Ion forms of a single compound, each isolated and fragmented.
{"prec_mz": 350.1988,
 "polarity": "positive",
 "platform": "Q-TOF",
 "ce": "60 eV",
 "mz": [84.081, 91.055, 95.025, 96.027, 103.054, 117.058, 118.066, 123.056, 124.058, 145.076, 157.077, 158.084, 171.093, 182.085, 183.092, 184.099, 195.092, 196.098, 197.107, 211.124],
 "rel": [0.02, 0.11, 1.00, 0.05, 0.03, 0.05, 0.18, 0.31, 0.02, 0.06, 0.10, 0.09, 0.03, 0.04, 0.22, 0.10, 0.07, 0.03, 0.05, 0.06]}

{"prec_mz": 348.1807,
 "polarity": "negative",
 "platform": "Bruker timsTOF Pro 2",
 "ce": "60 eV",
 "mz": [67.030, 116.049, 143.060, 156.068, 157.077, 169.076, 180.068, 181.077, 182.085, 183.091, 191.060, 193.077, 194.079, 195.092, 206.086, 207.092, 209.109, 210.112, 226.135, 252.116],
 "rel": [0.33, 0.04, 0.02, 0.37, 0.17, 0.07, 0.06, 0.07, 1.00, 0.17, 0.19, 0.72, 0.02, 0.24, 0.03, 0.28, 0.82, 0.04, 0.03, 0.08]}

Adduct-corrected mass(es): 349.1915 from 350.1988 as [M+H]+; 349.1880 from 348.1807 as [M-H]-.
formula	C20H23N5O
fragments	from the [M-H]- precursor, 209.109 C14H13N2-, 193.077 C13H9N2-, 182.085 C12H10N2-, 156.068 C10H8N2-, 67.030 C3H3N2-
smiles	CCn1nccc1C(=O)N1CCCCC1c1nc(-c2ccccc2)c[nH]1
